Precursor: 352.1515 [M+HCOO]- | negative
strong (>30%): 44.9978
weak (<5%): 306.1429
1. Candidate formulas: C15H21N3O4 (+0.3 ppm), C13H23F2N3OS (+1.0 ppm), C16H22FN3S (+4.7 ppm); 11 CHNOPSFCl formulas within 5 ppm
2. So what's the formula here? C15H21N3O4
3. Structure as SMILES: CN(C)C1CN(C(=O)c2ccc(OCC(N)=O)cc2)CC1O
4. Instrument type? Orbitrap ID-X
5. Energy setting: NCE 15
